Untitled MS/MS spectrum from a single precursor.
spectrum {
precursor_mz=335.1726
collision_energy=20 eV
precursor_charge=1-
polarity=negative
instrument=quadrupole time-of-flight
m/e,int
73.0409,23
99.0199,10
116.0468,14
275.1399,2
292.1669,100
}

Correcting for [M-H]-, the parent compound comes out at 335.1726 + 1.0073 = 336.1799 Da.
Entry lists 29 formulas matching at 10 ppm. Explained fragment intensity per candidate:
C16H24N4O4 +0.4 ppm, 100%
C11H25ClN8O2 +2.9 ppm, 100%
C13H25FN4O5 -3.0 ppm, 100%
C12H20N10O2 +8.3 ppm, 100%
Product-ion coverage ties C16H24N4O4 with C12H20N10O2; formula assigned as C16H24N4O4 (+0.4 ppm, RDBE 7).
Can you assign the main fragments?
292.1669 C15H22N3O3-, loss of isocyanic acid (CHNO)
116.0468 C3H6N3O2-, loss of C13H17NO2
99.0199 C3H3N2O2-, loss of C13H20N2O2
73.0409 C2H5N2O-, loss of C14H18N2O3
Candidate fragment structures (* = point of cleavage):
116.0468 *NC(C(N)=O)C(N)=O
99.0199 *C(C(N)=O)C(N)=O
Solution: 2-{[({3-[(tert-butoxy)methyl]phenyl}methyl)carbamoyl]amino}propanediamide (C16H24N4O4), SMILES CC(C)(C)OCc1cccc(CNC(=O)NC(C(N)=O)C(N)=O)c1.
